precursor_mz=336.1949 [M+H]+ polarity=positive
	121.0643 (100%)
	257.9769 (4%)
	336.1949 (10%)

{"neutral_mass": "335.1885", "formula": "C22H25NO2", "groups": "methoxy, secondary amine, benzene ring, furan", "smiles": "COc1ccc(CNCCC(c2ccc(C)cc2)c2ccco2)cc1", "instrument": "Orbitrap ID-X", "collision_energy": "NCE 15"}
